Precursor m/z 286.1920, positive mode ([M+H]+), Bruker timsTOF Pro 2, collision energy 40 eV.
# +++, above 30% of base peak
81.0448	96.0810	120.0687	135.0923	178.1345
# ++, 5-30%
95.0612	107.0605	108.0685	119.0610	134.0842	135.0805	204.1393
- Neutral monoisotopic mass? 285.1841
- Which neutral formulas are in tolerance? C17H23N3O (+2.1 ppm), C7H21F2N9O (+3.5 ppm), C15H28NO2P (-3.7 ppm), C7H24FN9S (-4.3 ppm), C10H20FN9 (+7.6 ppm); 11 CHNOPSFCl formulas within 10 ppm
- Elemental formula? C17H23N3O
- What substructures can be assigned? tertiary amine; benzene ring; piperidine; pyrazole
- Top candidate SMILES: Cc1cccc(OCCN2CCCC(c3ccn[nH]3)C2)c1
- Best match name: 1-[2-(3-methylphenoxy)ethyl]-3-(1H-pyrazol-5-yl)piperidine
